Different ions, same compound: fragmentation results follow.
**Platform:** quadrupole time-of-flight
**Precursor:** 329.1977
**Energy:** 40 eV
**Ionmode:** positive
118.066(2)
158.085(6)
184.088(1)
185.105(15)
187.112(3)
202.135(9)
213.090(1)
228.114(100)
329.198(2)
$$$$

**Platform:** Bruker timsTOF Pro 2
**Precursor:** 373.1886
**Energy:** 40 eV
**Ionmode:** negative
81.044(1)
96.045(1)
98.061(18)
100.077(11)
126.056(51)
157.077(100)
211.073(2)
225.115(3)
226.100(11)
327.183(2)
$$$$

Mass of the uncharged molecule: 328.1904 from 329.1977 as [M+H]+; 328.1904 from 373.1886 as [M+HCOO]-.
- Chemical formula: C18H24N4O2
- Annotate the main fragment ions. from the [M+H]+ precursor, 228.114 C13H14N3O+; 202.135 C12H16N3+; 158.085 C10H10N2+
- Structure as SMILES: Cc1nccn1-c1ccc(C(C)NC(=O)NCC(O)C2CC2)cc1
